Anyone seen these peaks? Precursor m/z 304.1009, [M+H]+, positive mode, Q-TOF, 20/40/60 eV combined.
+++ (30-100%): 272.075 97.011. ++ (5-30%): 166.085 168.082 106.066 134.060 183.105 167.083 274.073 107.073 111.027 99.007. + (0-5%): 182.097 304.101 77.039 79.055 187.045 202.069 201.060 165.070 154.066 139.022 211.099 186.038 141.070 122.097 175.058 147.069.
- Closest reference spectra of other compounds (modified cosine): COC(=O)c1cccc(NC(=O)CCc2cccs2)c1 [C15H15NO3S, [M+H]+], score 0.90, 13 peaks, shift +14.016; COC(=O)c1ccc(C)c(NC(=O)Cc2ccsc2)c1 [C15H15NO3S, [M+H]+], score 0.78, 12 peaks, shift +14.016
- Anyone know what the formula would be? C16H17NO3S
- Which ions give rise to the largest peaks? 272.075 C15H14NO2S+; 166.085 C9H12NO2+; 97.011 C5H5S+
- Proposed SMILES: COC(=O)c1ccc(C)c(NC(=O)CCc2cccs2)c1
